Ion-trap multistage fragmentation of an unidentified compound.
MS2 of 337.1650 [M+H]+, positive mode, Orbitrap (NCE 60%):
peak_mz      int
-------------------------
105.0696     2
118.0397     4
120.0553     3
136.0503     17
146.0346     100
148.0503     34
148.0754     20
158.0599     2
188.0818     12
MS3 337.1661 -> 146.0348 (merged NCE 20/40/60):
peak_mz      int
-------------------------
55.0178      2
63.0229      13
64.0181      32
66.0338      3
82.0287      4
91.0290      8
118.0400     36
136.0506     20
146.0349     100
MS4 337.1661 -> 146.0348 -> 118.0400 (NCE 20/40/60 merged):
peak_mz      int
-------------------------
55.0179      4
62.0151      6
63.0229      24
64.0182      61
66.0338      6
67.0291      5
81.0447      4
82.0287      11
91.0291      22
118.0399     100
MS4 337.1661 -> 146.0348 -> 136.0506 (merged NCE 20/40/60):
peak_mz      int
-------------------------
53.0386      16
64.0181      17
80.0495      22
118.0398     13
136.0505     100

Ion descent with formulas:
C19H21N4O2+ -(C12H17NO)-> C7H4N3O+ -(CO)-> C6H4N3+
{"formula": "C19H20N4O2", "smiles": "n1cc(C(=O)N2CCc3ccc(O)cc3C2)cc2cnn(C(C)C)c12"}
